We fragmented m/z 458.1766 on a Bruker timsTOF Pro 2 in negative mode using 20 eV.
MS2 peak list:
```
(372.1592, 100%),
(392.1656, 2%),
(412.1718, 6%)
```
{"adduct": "[M+HCOO]-", "candidate_formulas": "C17H22F3N7O2 (-0.8 ppm), C10H27F4N9S2 (+4.1 ppm), C17H34Cl2N3O2P (+4.4 ppm), C19H25F2N3O5 (+5.3 ppm), C17H36NO4PS2 (-9.5 ppm); 113 CHNOPSFCl formulas within 10 ppm", "formula": "C17H22F3N7O2", "groups": "amide; morpholine; pyrazole; trifluoromethyl", "smiles": "Cc1nn(CC(F)(F)F)c(C)c1C1COCCN1C(=O)c1nc2n(n1)CCCN2"}
